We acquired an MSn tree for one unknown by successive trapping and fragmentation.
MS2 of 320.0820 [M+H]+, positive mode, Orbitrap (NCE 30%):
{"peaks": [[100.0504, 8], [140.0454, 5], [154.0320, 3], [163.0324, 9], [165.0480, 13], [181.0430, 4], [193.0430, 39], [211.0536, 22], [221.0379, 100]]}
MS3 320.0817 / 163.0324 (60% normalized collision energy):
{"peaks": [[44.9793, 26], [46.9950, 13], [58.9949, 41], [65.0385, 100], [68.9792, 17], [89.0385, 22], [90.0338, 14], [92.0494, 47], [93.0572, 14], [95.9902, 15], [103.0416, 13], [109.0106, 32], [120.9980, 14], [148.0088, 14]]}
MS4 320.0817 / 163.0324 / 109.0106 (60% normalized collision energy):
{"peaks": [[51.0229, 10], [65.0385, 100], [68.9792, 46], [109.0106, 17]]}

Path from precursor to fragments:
C13H14N5O3S+, minus C5H7N3O3 gives C8H7N2S+, minus C2H2N2 gives C6H5S+
Deduce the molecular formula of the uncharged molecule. C13H13N5O3S
Predicted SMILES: Cc1noc(NC(=O)Cn2cnc3sc(C)c(C)c3c2=O)n1
